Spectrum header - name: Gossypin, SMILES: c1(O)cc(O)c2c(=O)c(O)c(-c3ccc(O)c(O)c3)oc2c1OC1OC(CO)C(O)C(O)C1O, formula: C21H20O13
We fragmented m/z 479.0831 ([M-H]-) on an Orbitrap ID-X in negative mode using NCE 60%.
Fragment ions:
M (5-30%): [299.0183 [C15H7O7-]]
S (above 30% of base peak): [139.0028, 165.9897, 166.9975, 194.9923, 271.0235 [C14H7O6-], 316.0212 [C15H8O8-], 317.0288 [C15H9O8-]]
